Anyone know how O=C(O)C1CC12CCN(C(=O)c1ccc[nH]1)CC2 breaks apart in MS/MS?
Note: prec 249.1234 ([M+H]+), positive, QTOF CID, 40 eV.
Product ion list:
77.0392 | 19% <C6H5+>
79.0555 | 7% <C6H7+>
81.0705 | 20% <C6H9+>
91.0550 | 14% <C7H7+>
93.0706 | 19% <C7H9+>
94.0296 | 100% <C5H4NO+>
108.0816 | 7% <C7H10N+>
109.0654 | 30% <C7H9O+>
110.0972 | 20% <C7H12N+>
136.0766 | 8% <C8H10NO+>
138.0916 | 27% <C8H12NO+>
156.1025 | 6% <C8H14NO2+>
Ion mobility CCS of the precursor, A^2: 154.0
